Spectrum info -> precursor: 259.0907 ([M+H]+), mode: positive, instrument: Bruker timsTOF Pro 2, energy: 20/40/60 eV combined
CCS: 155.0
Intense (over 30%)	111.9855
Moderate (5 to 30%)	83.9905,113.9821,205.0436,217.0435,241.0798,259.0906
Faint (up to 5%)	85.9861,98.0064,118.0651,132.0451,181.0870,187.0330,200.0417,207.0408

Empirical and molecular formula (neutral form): C14H14N2OS. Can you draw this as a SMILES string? C=CCCc1ccccc1NC(=O)c1cscn1.
